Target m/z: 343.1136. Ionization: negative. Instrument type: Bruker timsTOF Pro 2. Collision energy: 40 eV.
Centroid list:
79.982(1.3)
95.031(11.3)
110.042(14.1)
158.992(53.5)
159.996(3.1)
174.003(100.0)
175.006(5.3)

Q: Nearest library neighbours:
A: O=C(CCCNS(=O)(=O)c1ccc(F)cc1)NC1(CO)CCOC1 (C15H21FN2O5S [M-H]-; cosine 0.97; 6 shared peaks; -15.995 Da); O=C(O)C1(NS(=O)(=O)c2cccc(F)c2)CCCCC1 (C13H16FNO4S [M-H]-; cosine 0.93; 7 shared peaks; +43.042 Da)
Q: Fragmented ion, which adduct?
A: [M-H]-
Q: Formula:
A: C15H21FN2O4S
Q: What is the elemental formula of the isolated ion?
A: C15H20FN2O4S-
Q: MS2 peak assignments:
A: 174.003 C6H5FNO2S-; 158.992 C6H4FO2S-; 95.031 C6H4F-
Q: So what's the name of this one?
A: 4-fluoro-N-{4-[(2S)-2-methylmorpholin-4-yl]-4-oxobutyl}benzene-1-sulfonamide
Q: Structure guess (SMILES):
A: CC1CN(C(=O)CCCNS(=O)(=O)c2ccc(F)cc2)CCO1
